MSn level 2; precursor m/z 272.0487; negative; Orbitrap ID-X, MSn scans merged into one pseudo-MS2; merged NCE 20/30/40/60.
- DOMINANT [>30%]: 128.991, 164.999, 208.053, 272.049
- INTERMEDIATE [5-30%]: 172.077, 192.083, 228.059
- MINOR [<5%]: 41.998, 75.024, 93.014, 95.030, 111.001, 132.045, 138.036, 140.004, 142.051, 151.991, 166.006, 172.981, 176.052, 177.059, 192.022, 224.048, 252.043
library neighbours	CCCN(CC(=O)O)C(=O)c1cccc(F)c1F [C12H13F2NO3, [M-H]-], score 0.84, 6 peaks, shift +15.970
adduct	[M-H]-
neutral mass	273.0568
formula	C12H13ClFNO3
fragments	208.053 C11H11ClNO-, 172.077 C11H10NO-, 128.991 C6H3ClF-
diagnostic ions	41.998 = cyanate
smiles	CC(C)C(NC(=O)c1cc(Cl)ccc1F)C(=O)O
